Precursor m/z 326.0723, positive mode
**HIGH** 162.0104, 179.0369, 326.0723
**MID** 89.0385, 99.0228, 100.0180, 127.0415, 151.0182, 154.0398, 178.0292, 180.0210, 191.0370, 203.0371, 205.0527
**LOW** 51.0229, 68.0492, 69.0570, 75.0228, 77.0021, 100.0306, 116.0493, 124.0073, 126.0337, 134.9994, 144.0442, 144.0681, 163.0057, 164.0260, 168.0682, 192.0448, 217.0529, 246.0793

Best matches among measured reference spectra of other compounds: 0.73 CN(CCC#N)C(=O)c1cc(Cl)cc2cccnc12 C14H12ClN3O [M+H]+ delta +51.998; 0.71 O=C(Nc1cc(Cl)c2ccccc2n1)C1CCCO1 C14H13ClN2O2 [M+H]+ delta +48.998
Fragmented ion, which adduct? [M+H]+
Which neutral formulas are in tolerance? C14H16ClN3O2S (-0.5 ppm), C12H18ClFNO4P (+1.3 ppm), C9H17Cl2N7S (+2.2 ppm), C8H16F4N3O2PS (+4.1 ppm); 43 CHNOPSFCl formulas within 5 ppm
State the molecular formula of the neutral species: C14H16ClN3O2S
Structure, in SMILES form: CS(=O)(=O)N1CCN(c2ccc3cc(Cl)ccc3n2)CC1
Which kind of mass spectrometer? Orbitrap ID-X, MSn scans merged into one pseudo-MS2
CE: NCE 20/40/45/60 merged
